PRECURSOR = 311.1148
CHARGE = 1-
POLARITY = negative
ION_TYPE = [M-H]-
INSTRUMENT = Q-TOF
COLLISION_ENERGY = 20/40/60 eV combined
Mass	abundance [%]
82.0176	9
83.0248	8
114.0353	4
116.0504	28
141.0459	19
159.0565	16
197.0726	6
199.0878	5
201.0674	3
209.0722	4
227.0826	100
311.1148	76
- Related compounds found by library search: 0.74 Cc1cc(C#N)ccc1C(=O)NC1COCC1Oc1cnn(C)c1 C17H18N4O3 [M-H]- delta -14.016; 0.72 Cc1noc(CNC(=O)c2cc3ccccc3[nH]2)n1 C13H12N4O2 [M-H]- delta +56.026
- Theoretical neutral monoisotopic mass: 312.1222
- Which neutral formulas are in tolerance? C16H16N4O3 (-0.5 ppm), C13H17FN4O4 (-4.2 ppm), C9H21N4O6P (+7.1 ppm), C12H12N10O (+8.1 ppm), C11H22FN2O5P (-9.5 ppm); 41 CHNOPSFCl formulas within 10 ppm
- Deduce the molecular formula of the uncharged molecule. C16H16N4O3
- Degrees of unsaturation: 11
- In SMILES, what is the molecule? O=C(NC1COCC1Oc1cn[nH]c1)c1cccc2cc[nH]c12
